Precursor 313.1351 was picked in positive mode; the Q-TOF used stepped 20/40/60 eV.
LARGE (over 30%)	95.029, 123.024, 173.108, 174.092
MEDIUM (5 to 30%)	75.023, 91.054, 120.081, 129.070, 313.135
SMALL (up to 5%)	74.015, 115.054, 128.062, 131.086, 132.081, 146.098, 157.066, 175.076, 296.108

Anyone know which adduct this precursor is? [M+H]+. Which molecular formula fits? C18H17FN2O2. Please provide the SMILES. c1ccccc1C1NC(=O)CCC1NC(=O)c1cccc(F)c1.
